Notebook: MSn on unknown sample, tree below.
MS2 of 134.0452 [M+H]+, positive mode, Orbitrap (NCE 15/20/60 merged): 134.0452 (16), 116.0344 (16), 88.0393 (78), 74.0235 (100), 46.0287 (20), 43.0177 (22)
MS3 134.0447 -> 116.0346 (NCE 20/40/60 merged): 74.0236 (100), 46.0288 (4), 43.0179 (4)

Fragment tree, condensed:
C4H8NO4+ -(H2O)-> C4H6NO3+
Which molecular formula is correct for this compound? C4H7NO4. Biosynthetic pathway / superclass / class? Amino acids and Peptides; Small peptides; Aminoacids. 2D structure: NC(CC(=O)O)C(=O)O. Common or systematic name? L-aspartic acid.
